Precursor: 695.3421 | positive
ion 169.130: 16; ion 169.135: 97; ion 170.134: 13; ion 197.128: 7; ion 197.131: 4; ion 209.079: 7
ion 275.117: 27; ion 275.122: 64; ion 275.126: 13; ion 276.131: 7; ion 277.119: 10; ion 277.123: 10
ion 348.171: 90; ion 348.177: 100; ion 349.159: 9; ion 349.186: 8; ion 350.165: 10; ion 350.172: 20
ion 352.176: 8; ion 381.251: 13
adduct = [2M+H]+
formula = C18H25N3O2S
smiles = CCNC(=O)C1(NCC(=O)N2CCSc3ccccc32)CCCC1
instrument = Bruker timsTOF Pro 2
collision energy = 40 eV
ccs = 257.4
